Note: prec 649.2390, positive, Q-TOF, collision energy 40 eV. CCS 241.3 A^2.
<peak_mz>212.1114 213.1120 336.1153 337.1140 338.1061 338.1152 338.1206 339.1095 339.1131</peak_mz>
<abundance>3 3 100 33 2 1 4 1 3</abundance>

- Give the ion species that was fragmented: [2M+Na]+
- What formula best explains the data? C17H19N3OS
